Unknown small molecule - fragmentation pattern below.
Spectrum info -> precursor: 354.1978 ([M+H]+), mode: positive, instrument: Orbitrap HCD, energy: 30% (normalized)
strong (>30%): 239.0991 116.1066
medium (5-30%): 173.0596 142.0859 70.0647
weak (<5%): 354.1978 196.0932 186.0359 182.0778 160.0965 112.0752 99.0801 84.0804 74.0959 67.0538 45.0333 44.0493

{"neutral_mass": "353.1915", "precursor_ion": "C18H26F2N3O2+", "fragments": "239.0991 C12H13F2N2O+, 196.0932 C11H12F2N+, 142.0859 C7H12NO2+, 116.1066 C6H14NO+, 84.0804 C5H10N+, 74.0959 C4H12N+, 70.0647 C4H8N+, 44.0493 C2H6N+", "formula": "C18H25F2N3O2", "smiles": "COCC1CCN(C(=O)NC2CCN(C)C2c2ccc(F)c(F)c2)C1"}
